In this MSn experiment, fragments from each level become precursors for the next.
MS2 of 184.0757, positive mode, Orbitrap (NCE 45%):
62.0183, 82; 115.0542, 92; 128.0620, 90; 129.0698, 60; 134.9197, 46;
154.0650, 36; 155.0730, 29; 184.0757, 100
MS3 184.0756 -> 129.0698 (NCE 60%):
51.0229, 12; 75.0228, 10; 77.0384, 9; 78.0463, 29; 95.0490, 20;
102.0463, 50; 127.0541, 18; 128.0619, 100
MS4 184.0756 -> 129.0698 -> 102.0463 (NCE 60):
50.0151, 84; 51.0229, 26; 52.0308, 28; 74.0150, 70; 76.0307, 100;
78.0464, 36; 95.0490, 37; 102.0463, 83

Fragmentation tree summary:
C12H10NO+ -(C2HNO)-> C10H9+ -(C2H3)-> C8H6+
Ionization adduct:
[M+H-H2O]+
What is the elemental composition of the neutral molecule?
C12H11NO2
Report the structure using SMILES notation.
Cn1ccc(C(=O)O)c1-c1ccccc1
